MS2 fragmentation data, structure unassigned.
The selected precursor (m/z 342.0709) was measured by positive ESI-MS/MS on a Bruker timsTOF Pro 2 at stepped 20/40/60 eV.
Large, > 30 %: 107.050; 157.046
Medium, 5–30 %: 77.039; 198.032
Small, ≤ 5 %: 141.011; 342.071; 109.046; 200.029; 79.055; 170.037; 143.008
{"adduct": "[M+H]+", "neutral_mass": "341.0630", "precursor_ion": "C16H15ClF2NO3+", "diagnostic_ions": "107.050 = hydroxybenzyl; 77.039 = phenyl", "formula": "C16H14ClF2NO3", "name": "2-(2-chlorophenoxy)-N-{[4-(difluoromethoxy)phenyl]methyl}acetamide", "smiles": "O=C(COc1ccccc1Cl)NCc1ccc(OC(F)F)cc1"}
